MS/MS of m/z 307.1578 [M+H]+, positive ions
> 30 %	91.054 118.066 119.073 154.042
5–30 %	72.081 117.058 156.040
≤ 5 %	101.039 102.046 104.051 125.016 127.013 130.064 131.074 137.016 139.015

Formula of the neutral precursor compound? C17H23ClN2O
Fragment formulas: 154.042 C8H9ClN+; 119.073 C8H9N+; 118.066 C8H8N+; 91.054 C7H7+; 72.081 C4H10N+
Which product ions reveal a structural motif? 125.016 = chlorobenzyl; 91.054 = benzyl/tropylium
Predicted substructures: amide; tertiary amine; benzene ring; pyrrolidine; aryl chloride
Compound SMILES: O=C(NCC(c1ccccc1Cl)N1CCCC1)C1CCC1
Chemical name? N-[2-(2-chlorophenyl)-2-(pyrrolidin-1-yl)ethyl]cyclobutanecarboxamide
Which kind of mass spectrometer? Bruker timsTOF Pro 2
CE: 60 eV
Collision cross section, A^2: 171.3
